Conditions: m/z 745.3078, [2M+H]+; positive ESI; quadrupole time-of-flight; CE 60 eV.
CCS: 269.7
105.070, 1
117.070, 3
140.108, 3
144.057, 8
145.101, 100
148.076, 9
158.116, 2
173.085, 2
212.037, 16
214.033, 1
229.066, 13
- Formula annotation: C20H24N2O3S
- Fragment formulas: 212.037 C9H10NO3S+, 148.076 C9H10NO+, 145.101 C11H13+
- Tentative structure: CC1(C)CC(NC(=O)c2cc(S(N)(=O)=O)cc(C)c2C)c2ccccc21
